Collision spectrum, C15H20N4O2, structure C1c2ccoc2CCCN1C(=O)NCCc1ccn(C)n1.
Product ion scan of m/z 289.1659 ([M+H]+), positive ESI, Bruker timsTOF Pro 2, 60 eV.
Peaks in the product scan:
|m/z|Abundance|assignment|
|---|---|---|
|77.039|0.28|C6H5+|
|79.055|0.06|C6H7+|
|80.051|0.09|C5H6N+|
|82.066|0.08|C5H8N+|
|83.061|0.09|C4H7N2+|
|91.055|0.31|C7H7+|
|93.071|0.05|C7H9+|
|94.065|0.06|C6H8N+|
|95.050|0.24|C6H7O+|
|108.082|0.13|C7H10N+|
|109.077|1.00|C6H9N2+|
|136.076|0.30|C8H10NO+|
